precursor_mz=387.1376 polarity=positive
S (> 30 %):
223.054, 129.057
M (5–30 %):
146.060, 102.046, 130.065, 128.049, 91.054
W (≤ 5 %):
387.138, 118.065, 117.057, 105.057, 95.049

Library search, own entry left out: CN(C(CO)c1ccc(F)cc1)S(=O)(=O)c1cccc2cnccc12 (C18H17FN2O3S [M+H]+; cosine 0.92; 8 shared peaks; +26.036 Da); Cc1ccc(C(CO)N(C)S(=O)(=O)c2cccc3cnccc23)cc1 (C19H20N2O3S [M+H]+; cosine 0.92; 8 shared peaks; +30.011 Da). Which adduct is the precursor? [M+H]+. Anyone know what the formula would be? C20H22N2O4S. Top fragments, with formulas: 223.054 C10H11N2O2S+; 146.060 C9H8NO+; 129.057 C9H7N+. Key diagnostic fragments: 91.054 = benzyl/tropylium. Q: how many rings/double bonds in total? 11. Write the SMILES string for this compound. CCOc1ccc(C(CO)N(C)S(=O)(=O)c2cccc3cnccc23)cc1. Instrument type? Orbitrap ID-X, MSn scans merged into one pseudo-MS2. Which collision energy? NCE 20/30/40/60 merged.
